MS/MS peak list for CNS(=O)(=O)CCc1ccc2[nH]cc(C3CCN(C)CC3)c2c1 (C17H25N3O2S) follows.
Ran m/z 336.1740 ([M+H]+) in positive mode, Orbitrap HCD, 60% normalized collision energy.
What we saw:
42.034, Intensität 6
44.049, Intensität 14
55.054, Intensität 36
69.070, Intensität 3
70.065, Intensität 60
83.073, Intensität 2
96.081, Intensität 15
98.096, Intensität 100
132.081, Intensität 4
134.096, Intensität 4
144.081, Intensität 3
184.112, Intensität 2
210.128, Intensität 5
241.171, Intensität 3
